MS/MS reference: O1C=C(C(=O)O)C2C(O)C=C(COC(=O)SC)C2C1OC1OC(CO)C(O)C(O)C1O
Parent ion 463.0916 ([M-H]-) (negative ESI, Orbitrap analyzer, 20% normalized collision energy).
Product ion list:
m/z 463.091; int 100; id C18H23O12S-
m/z 371.097; int 31; id C16H19O10-
m/z 327.108; int 16; id C15H19O8-
m/z 301.038; int 15; id C12H13O7S-
m/z 283.027; int 80; id C12H11O6S-
m/z 209.045; int 17; id C10H9O5-
m/z 191.034; int 41; id C10H7O4-
m/z 179.055; int 15; id C6H11O6-
m/z 165.055; int 58; id C9H9O3-
m/z 147.044; int 22; id C9H7O2-
m/z 119.034; int 26; id C4H7O4-
m/z 113.024; int 21; id C5H5O3-
m/z 101.024; int 26; id C4H5O3-
m/z 89.024; int 43; id C3H5O3-
m/z 71.013; int 30; id C3H3O2-
m/z 59.013; int 27; id C2H3O2-
